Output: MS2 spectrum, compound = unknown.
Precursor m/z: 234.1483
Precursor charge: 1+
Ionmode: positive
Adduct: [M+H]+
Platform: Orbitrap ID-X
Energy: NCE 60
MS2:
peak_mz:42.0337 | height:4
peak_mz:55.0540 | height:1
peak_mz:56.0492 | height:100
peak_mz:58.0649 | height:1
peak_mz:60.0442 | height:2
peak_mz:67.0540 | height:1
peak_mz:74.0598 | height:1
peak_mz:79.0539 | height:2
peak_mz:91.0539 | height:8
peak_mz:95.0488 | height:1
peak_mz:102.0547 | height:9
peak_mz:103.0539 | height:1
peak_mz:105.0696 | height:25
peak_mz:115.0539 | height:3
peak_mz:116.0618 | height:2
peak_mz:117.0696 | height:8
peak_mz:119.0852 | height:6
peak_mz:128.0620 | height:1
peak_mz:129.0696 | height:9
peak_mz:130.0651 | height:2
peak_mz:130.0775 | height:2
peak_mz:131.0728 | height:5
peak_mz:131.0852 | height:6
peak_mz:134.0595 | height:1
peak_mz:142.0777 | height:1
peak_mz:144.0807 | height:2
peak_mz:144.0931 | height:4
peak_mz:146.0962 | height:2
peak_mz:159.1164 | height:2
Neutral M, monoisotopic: 233.1416. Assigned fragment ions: 129.0696 C10H9+, 105.0696 C8H9+, 56.0492 C3H6N+. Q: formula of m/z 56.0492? C3H6N+. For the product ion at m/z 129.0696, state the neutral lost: C4H11NO2. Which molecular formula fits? C14H19NO2. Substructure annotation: carboxylic acid, tertiary amine, benzene ring, pyrrolidine. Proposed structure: Cc1ccccc1C1CC(C)N(CC(=O)O)C1.
